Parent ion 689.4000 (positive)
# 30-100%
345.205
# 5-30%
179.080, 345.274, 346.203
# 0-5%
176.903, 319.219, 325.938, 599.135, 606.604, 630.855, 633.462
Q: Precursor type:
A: [2M+H]+
Q: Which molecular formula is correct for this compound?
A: C17H24N6O2
Q: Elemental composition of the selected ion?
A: C34H49N12O4+
Q: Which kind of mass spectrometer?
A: Bruker timsTOF Pro 2
Q: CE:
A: stepped 20/40/60 eV
Q: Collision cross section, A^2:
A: 263.1
